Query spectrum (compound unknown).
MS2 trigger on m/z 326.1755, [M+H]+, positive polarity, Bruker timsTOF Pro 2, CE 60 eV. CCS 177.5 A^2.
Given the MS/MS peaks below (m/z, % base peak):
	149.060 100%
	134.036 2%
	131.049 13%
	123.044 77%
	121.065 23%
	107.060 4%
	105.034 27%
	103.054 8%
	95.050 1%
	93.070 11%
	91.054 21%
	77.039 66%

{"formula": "C20H23NO3", "smiles": "c1ccc(C2OCCC2CNCc2ccc3c(c2)OCCO3)cc1", "name": "[(2,3-dihydro-1,4-benzodioxin-6-yl)methyl]({[(2S,3R)-2-phenyloxolan-3-yl]methyl})amine"}
